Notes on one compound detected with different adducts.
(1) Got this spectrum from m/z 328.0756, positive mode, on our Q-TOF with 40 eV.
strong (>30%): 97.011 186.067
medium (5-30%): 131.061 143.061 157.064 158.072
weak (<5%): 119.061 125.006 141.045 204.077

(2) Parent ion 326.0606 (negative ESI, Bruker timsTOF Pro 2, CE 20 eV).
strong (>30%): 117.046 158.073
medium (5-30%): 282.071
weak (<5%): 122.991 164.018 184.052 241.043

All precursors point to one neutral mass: 327.0683 from 328.0756 as [M+H]+; 327.0679 from 326.0606 as [M-H]-.
Q: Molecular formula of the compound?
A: C16H13N3O3S
Q: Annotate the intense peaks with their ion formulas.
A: from the [M-H]- precursor, 282.071 C15H12N3OS-, 158.073 C9H8N3-
Q: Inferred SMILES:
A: O=C(Cc1cccs1)Nc1ccccc1-n1ccc(C(=O)O)n1
